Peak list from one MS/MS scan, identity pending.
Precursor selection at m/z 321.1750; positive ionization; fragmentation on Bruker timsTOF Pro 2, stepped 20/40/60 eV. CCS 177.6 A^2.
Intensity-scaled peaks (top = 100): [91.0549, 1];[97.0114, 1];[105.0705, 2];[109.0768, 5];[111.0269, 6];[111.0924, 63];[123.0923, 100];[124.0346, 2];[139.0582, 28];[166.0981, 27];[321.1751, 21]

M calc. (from [M+H]+): 321.1750 - 1.0073 = 320.1677 Da
Note: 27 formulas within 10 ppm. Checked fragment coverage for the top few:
C13H25FN4O2S -1.6 ppm, 100%
C16H24N4OS +2.0 ppm, 100%
C9H21FN10S +6.8 ppm, 88%
Tied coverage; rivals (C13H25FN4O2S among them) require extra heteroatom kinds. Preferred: C16H24N4OS, +2.0 ppm, RDBE 7.
Taking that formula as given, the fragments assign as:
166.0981 C8H12N3O+, loss of C8H13NS
139.0582 C8H11S+, loss of C8H14N4O
123.0923 C7H11N2+, loss of C9H14N2OS
111.0924 C6H11N2+, loss of C10H14N2OS
111.0269 C6H7S+, loss of C10H18N4O
109.0768 C6H9N2+, loss of C10H16N2OS
Proposed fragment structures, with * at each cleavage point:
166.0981 *C(=O)NCc1c(C)nn(C)c1C
139.0582 *C(C)c1cc(C)sc1C
123.0923 *Cc1c(C)nn(C)c1C
111.0924 *c1c(C)nn(C)c1C
Structure: Cc1cc(C(C)NC(=O)NCc2c(C)nn(C)c2C)c(C)s1 (C16H24N4OS).
